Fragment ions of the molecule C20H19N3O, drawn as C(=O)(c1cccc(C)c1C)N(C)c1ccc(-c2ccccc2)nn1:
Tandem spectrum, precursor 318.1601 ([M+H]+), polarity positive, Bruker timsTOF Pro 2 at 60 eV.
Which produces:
77.040	29
79.056	29
103.055	25
105.071	100
130.067	6
131.074	19
133.066	18
146.097	14
